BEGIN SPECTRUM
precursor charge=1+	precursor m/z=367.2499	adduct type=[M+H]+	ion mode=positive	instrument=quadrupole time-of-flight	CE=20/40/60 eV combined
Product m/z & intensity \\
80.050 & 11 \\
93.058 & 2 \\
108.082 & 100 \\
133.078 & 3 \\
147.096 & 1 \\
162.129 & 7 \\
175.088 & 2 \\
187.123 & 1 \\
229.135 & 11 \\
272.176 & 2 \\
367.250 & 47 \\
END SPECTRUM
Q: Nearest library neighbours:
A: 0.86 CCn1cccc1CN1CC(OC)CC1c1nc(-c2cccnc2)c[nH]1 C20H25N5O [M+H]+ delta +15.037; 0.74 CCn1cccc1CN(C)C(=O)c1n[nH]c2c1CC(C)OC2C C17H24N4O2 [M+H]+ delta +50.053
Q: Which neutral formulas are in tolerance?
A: C22H30N4O (+1.8 ppm), C18H35FO6 (+2.3 ppm), C12H28F2N10O (+2.9 ppm), C17H30F4N4 (+5.4 ppm), C22H35FOS (+9.2 ppm); 27 CHNOPSFCl formulas within 10 ppm
Q: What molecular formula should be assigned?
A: C22H30N4O
Q: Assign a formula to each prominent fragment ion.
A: 229.135 C14H17N2O+, 108.082 C7H10N+, 80.050 C5H6N+
Q: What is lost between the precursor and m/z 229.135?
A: C8H14N2
Q: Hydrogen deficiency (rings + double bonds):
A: 10
Q: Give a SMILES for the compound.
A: CCn1ccc(CN(C)C(=O)C2C3CCC2(c2ccnn2C2CCC2)C3)c1
